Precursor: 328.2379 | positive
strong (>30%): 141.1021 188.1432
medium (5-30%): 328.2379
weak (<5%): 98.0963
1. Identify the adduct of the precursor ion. [M+H]+
2. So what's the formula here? C20H29N3O
3. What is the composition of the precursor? C20H30N3O+
4. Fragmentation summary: 188.1432 C13H18N+, 141.1021 C7H13N2O+
5. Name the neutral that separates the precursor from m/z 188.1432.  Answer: C7H12N2O
6. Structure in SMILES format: CN1CCCC(NC(=O)N2C3CCC2CC(c2ccccc2)C3)C1
7. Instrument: Orbitrap ID-X
8. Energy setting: 20% (normalized)
